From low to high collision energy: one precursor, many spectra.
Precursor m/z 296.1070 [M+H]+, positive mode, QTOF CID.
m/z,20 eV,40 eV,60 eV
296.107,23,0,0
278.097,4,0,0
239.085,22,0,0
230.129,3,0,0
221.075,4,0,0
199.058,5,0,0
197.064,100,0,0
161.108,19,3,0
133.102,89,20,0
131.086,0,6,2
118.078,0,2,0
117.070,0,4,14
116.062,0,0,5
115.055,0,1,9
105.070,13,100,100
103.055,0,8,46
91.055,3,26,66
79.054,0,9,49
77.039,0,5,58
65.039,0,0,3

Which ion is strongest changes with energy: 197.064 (C10H13O2S+) at the low end, 105.070 (C8H9+) at the high end.
FORMULA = C13H17N3O3S
NAME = 3,4-diethyl-N-(4-methyl-1,2,5-oxadiazol-3-yl)benzene-1-sulfonamide
SMILES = CCc1ccc(S(=O)(=O)Nc2nonc2C)cc1CC
